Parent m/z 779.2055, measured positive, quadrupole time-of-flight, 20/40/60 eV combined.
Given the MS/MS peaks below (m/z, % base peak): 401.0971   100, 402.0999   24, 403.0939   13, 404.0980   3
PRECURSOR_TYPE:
[2M+Na]+
Assigned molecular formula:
C18H22N2O3S2
rdbe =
9
